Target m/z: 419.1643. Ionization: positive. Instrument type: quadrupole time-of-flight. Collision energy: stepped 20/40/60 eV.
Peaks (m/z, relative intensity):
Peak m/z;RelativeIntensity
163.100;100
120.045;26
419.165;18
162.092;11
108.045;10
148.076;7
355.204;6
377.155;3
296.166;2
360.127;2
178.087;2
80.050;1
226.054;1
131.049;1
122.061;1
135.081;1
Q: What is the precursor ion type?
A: [M+H]+
Q: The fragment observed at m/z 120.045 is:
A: C7H6NO+
Q: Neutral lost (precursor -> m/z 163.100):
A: C11H14NO4S
Q: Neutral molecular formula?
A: C21H26N2O5S
Q: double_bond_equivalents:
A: 10
Q: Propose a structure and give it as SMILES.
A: COc1ccc(CCNC(C)=O)cc1S(=O)(=O)N1CC(C)(C)Oc2ccccc21
